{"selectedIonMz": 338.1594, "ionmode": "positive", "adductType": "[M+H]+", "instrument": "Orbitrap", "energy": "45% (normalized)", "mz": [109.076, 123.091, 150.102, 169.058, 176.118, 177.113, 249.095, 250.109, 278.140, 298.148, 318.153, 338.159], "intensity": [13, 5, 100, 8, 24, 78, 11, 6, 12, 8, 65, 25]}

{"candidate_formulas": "C11H24FN7S2 (+0.8 ppm), C16H18F3N5 (+2.1 ppm), C10H23N7O4S (-3.3 ppm), C10H20FN7O5 (+3.3 ppm); 17 CHNOPSFCl formulas within 5 ppm", "formula": "C16H18F3N5", "fragments": "318.153 C16H18F2N5+; 177.113 C9H13N4+; 176.118 C10H14N3+; 150.102 C8H12N3+; 109.076 C6H9N2+", "neutral_losses": "FH (hydrogen fluoride) to 318.153", "groups": "pyridine; piperazine; pyrimidine; trifluoromethyl", "smiles": "c1(C(F)(F)F)ccc(N2CCN(c3ncnc(C)c3C)CC2)cn1"}
